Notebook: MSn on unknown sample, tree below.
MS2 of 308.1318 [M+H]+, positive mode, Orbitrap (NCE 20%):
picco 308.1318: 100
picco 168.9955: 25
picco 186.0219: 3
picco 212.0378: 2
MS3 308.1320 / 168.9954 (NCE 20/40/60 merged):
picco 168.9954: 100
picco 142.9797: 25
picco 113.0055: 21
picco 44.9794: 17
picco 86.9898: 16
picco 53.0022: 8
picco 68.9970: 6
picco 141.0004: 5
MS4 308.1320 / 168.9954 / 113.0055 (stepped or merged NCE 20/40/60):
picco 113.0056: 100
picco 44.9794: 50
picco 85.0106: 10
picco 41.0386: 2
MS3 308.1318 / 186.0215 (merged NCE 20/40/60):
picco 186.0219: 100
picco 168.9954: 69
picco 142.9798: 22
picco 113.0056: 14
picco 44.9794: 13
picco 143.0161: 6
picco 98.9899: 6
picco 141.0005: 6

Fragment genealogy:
C16H22NO3S+, minus C9H17N gives C7H5O3S+, minus C2O2 gives C5H5OS+
C16H22NO3S+, minus C9H14 gives C7H8NO3S+
Molecular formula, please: C16H21NO3S
Proposed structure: O1CCOc2csc(C(=O)N3C(C)CC4CCCCC43)c21
